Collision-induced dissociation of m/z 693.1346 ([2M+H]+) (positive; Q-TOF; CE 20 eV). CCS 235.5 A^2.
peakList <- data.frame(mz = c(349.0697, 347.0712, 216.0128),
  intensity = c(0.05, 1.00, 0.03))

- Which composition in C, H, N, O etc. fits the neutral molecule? C13H15FN2O6S
- Any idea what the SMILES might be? CS(=O)(=O)Nc1cc(C(=O)N2CCOCC2C(=O)O)ccc1F
